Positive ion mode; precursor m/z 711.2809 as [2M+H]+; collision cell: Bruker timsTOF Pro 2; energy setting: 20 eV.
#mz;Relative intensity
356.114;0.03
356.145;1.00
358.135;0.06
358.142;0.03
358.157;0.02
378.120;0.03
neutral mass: 355.1354
formula: C19H21N3O2S
rdbe: 11
